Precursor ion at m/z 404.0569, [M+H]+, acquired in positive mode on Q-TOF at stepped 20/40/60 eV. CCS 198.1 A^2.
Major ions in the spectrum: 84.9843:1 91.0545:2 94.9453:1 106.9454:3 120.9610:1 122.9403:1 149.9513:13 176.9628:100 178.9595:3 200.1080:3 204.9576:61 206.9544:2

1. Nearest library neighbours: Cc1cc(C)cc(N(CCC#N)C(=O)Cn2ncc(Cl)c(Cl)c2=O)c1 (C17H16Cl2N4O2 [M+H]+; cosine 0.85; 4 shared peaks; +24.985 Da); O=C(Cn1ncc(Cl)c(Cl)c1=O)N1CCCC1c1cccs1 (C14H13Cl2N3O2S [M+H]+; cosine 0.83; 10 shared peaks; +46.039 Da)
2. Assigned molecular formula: C19H15Cl2N3O3
3. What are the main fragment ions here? 204.9576 C6H3Cl2N2O2+, 176.9628 C5H3Cl2N2O+
4. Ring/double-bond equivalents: 13
5. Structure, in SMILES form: O=C(Cn1ncc(Cl)c(Cl)c1=O)Nc1ccc(OCc2ccccc2)cc1
